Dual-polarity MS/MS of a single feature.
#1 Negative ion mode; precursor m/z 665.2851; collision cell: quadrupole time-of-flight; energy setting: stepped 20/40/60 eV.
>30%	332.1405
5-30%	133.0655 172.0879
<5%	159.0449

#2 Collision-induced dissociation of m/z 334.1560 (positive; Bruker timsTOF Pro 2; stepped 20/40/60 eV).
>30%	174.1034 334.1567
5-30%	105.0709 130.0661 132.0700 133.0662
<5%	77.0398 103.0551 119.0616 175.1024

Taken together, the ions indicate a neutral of 333.1462 from 665.2851 as [2M-H]-, 333.1487 from 334.1560 as [M+H]+.
FORMULA	C20H19N3O2
FRAGMENTS	from the [M+H]+ precursor, 174.1034 C10H12N3+, 133.0662 C9H9O+, 130.0661 C9H8N+, 105.0709 C8H9+, 103.0551 C8H7+
SMILES	c1ccc(-n2ncc(C)c2NC(=O)C2CCOc3ccccc32)cc1
